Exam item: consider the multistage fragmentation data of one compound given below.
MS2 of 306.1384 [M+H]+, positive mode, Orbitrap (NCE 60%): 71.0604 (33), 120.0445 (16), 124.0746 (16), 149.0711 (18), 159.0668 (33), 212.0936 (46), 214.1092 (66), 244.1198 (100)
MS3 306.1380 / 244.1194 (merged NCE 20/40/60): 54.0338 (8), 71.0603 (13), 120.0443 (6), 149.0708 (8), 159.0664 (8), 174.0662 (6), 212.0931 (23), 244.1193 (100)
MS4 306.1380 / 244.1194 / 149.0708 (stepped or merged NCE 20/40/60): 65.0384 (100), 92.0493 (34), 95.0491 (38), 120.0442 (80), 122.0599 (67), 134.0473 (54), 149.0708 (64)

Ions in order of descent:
C14H20N5OS+, minus C2H6S gives C12H14N5O+
{"formula": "C14H19N5OS", "smiles": "N(c1nc(N)nc(C(C)SCC)n1)c1ccccc1OC", "name": "6-[1-(ethylsulfanyl)ethyl]-N-(2-methoxyphenyl)-1,3,5-triazine-2,4-diamine"}
